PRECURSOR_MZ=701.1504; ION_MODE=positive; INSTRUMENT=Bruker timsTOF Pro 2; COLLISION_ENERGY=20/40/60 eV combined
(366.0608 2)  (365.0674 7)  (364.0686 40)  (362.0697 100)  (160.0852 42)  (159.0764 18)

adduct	[2M+Na]+
neutral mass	339.0808
formula	C15H18ClN3O2S
groups	sulfone; benzene ring; aryl chloride
smiles	Cc1nnc(CS(=O)(=O)C(C)c2ccccc2Cl)n1C1CC1
